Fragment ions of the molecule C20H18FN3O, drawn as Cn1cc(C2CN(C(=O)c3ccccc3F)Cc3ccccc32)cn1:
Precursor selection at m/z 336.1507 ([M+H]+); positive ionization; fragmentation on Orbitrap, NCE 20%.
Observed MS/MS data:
83.0601 40
123.0237 100
197.1070 41
254.0972 73
336.1501 57
